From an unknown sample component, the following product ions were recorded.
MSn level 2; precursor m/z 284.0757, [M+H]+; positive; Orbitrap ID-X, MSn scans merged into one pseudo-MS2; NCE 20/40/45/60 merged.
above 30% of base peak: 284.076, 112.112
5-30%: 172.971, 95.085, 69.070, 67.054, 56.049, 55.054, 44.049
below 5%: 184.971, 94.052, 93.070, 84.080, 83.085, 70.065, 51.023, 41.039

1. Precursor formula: C12H19BrN3+
2. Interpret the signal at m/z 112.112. C7H14N+
3. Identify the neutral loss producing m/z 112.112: C5H5BrN2
4. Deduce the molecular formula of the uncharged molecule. C12H18BrN3
5. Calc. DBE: 5
6. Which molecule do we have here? 5-Bromo-N-(((2S,5S)-5-methylpiperidin-2-yl)methyl)pyridin-2-amine
7. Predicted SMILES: C1CC(CNc2ccc(Br)cn2)NCC1C
